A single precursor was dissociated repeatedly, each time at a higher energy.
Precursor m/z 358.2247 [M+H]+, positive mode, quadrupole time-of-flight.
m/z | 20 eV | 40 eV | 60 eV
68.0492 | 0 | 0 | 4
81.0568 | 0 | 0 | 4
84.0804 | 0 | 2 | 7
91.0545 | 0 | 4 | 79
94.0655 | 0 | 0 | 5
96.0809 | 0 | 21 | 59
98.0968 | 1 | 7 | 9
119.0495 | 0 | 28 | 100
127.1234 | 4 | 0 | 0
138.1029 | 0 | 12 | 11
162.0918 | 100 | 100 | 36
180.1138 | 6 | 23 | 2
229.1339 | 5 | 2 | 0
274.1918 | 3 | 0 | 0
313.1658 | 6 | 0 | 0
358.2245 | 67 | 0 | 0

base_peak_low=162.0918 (C10H12NO+); base_peak_high=119.0495 (C8H7O+)
1. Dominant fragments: 180.1138 C9H14N3O+; 162.0918 C10H12NO+; 138.1029 C7H12N3+; 119.0495 C8H7O+; 96.0809 C6H10N+; 91.0545 C7H7+
2. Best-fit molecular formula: C19H27N5O2
3. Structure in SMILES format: Cc1nc(CN2CCCC(NC(=O)c3ccccc3CN(C)C)C2)no1
